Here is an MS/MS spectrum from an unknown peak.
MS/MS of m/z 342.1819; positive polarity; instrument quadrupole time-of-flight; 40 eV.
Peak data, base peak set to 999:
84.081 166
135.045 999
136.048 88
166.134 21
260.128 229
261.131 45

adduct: [M+H]+
neutral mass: 341.1739
precursor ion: C19H24N3O3+
fragments: 260.128 C15H18NO3+; 135.045 C8H7O2+; 84.081 C5H10N+
diagnostic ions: 135.045 = methylenedioxybenzyl or methoxybenzoyl
formula: C19H23N3O3
rdbe: 10
groups: amide; benzene ring; pyrrolidine; pyrazole
smiles: Cc1cnn(CC2CCCN2C(=O)CCc2ccc3c(c2)OCO3)c1
